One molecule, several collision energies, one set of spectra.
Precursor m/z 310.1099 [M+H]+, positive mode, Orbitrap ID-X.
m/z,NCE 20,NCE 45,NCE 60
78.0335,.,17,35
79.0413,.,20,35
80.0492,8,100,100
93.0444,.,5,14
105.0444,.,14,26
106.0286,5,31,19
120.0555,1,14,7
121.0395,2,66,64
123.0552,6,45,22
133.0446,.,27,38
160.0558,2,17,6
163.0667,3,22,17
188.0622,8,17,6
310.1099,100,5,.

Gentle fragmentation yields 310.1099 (C16H13FN5O+) as the main ion, while stronger fragmentation makes 80.0492 (C5H6N+) the main ion.
- Top-ranked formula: C16H12FN5O
- Suggested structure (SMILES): c1cc(F)ccc1-c1[nH]ncc1C=NNC(=O)c1ccncc1
- Library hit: N'-{[3-(4-fluorophenyl)-1H-pyrazol-4-yl]methylene}isonicotinohydrazide
